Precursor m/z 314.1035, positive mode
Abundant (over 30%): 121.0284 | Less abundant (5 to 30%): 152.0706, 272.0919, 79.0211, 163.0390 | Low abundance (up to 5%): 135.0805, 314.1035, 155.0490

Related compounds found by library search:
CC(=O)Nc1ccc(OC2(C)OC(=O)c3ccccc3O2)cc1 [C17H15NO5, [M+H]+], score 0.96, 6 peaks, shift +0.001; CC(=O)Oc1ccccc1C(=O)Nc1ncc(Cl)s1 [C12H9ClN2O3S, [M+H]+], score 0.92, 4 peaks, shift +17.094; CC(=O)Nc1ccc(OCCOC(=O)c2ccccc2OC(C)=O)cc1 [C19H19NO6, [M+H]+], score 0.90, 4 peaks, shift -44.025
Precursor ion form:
[M+H]+
Composition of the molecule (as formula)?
C17H15NO5
Molecular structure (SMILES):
CC(=O)Nc1ccc(OC(=O)c2ccccc2OC(C)=O)cc1
Which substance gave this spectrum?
Benorilate
Instrument:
Orbitrap ID-X
Which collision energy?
15% (normalized)
